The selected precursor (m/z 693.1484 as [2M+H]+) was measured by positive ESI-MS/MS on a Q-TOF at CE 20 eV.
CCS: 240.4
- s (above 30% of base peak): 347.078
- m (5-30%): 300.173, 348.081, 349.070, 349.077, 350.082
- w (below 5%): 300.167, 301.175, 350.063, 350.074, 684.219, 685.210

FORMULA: C15H14ClF3N2O2
